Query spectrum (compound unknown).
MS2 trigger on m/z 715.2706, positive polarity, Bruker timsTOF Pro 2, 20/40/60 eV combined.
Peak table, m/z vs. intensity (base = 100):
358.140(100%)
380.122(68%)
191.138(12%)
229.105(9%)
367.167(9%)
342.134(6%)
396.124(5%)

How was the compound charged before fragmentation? [2M+H]+. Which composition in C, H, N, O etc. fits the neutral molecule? C18H19N3O5. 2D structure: COC(=O)C1(C(=O)Nc2cccc(-c3noc(=O)[nH]3)c2)CC2(CCC2)C1. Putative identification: methyl 2-{[3-(5-oxo-4,5-dihydro-1,2,4-oxadiazol-3-yl)phenyl]carbamoyl}spiro[3.3]heptane-2-carboxylate.
